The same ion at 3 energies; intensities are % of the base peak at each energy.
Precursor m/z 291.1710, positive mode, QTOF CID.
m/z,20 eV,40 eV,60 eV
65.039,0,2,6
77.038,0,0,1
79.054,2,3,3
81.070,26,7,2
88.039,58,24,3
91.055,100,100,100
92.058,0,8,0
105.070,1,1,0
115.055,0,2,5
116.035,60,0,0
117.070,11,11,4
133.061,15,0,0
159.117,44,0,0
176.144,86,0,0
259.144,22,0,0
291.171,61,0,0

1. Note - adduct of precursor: [M+H]+
2. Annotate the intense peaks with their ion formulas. 259.144 C15H19N2O2+, 176.144 C12H18N+, 159.117 C12H15+, 133.061 C4H9N2O3+, 117.070 C9H9+, 116.035 C4H6NO3+, 91.055 C7H7+, 88.039 C3H6NO2+
3. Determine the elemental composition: C16H22N2O3
4. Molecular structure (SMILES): COC(=O)NCC(=O)NCC1(Cc2ccccc2)CCC1
